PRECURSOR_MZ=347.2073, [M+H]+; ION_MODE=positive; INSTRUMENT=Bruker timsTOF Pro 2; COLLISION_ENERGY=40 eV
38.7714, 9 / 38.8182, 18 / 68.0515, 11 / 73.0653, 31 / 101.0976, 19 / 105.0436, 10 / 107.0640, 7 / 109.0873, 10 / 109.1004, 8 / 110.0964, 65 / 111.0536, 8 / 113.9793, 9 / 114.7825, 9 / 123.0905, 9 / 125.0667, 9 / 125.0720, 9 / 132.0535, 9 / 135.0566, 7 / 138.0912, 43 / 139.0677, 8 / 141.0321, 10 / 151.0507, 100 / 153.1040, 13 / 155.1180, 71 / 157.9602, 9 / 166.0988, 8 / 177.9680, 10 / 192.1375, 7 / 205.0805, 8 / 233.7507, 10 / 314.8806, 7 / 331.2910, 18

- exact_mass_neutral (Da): 346.2005
- Which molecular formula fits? C18H26N4O3
- Fragment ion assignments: 155.1180 C8H15N2O+; 153.1040 C8H13N2O+; 151.0507 C7H7N2O2+; 138.0912 C8H12NO+; 110.0964 C7H12N+; 109.0873 C7H11N+; 105.0436 C6H5N2+; 73.0653 C4H9O+
- Best-matching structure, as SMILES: CNC(=O)c1cccc(CCNC(=O)N2CCN3CCOCC3C2)c1
